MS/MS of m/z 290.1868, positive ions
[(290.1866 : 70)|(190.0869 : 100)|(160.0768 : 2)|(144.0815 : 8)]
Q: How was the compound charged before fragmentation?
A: [M+H]+
Q: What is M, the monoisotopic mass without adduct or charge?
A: 289.1790
Q: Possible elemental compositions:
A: C9H23N9S (-0.7 ppm), C16H23N3O2 (+1.7 ppm), C13H24FN3O3 (-2.2 ppm), C9H20FN9O (+7.1 ppm); 9 CHNOPSFCl formulas within 10 ppm
Q: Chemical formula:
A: C16H23N3O2
Q: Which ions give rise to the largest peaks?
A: 190.0869 C11H12NO2+, 144.0815 C10H10N+
Q: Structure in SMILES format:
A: NC1CCCN(C(=O)c2ccccc2N2CCOCC2)C1
Q: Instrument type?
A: Bruker timsTOF Pro 2
Q: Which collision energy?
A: 20 eV
Q: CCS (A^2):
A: 163.3
